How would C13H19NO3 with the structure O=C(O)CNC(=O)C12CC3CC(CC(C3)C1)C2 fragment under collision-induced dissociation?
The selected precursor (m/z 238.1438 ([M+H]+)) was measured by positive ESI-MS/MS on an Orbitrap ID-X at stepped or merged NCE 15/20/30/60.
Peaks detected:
abundant (above 30% of base peak) at m/z 135.1165 / 238.1439.
less abundant (5-30%) at m/z 79.0539 / 93.0696 / 107.0852.
low abundance (below 5%) at m/z 67.0539 / 81.0696.
